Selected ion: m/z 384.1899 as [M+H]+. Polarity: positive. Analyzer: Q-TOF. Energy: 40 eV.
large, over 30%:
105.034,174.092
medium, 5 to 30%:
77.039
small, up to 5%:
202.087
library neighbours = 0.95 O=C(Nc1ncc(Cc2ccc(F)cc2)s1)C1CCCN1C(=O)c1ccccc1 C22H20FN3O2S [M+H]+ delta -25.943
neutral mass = 383.1821
formula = C19H24F3N3O2
fragments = 174.092 C11H12NO+; 105.034 C7H5O+; 77.039 C6H5+
smiles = O=C(C1CCCN1C(=O)c1ccccc1)N1CCCN(CC(F)(F)F)CC1
